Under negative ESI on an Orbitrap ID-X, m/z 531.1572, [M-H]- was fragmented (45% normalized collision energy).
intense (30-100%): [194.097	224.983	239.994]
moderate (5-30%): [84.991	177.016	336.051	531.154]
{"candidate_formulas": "C27H27F3N2O4S (+0.2 ppm), C17H32ClF3N2O11 (-0.4 ppm), C19H35Cl2F4N2O4P (-0.5 ppm), C16H27ClF6N6O5 (+1.7 ppm), C28H28F3O5P (+3.4 ppm); 278 CHNOPSFCl formulas within 5 ppm", "formula": "C27H27F3N2O4S", "groups": "alcohol, aniline nitrogen, sulfonamide, benzene ring, trifluoromethyl", "smiles": "O(c1ccc(S(=O)(=O)NC2CCCC(N3c4ccccc4CCc4ccccc43)C2O)cc1)C(F)(F)F", "name": "SMAP-2"}
